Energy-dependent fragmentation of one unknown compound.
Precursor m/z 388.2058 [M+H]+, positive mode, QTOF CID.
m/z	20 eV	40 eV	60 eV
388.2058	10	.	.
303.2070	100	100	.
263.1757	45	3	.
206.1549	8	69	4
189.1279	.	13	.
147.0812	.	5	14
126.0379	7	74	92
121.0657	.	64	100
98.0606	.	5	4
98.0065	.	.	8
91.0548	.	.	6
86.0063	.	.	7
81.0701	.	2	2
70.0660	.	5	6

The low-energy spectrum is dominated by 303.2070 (C18H27N2O2+), the high-energy spectrum by 121.0657 (C8H9O+).
{"fragments": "303.2070 C18H27N2O2+, 263.1757 C15H23N2O2+, 206.1549 C13H20NO+, 189.1279 C13H17O+, 147.0812 C10H11O+, 126.0379 C6H8NS+, 121.0657 C8H9O+", "formula": "C21H29N3O2S", "smiles": "COc1ccc(C2CCCCCN2C(=O)CNC(C)(C)c2nccs2)cc1", "name": "1-[2-(4-methoxyphenyl)azepan-1-yl]-2-{[2-(1,3-thiazol-2-yl)propan-2-yl]amino}ethan-1-one"}
